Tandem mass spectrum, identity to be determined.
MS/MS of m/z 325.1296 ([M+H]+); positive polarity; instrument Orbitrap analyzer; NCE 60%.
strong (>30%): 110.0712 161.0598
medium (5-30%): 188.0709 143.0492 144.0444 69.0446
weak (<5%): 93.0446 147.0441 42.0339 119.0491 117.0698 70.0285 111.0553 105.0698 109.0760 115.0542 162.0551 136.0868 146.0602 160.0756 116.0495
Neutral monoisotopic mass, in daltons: 324.1222. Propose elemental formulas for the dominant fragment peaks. 188.0709 C11H10NO2+, 147.0441 C9H7O2+, 144.0444 C9H6NO+, 143.0492 C10H7O+, 110.0712 C5H8N3+, 93.0446 C5H5N2+, 69.0446 C3H5N2+, 42.0339 C2H4N+. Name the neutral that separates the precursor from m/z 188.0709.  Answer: C6H7N3O. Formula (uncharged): C17H16N4O3. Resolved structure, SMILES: Cc1ccc2c(c1)C(=O)N(C(C)C(=O)Nc1ccnc(C)n1)C2=O.
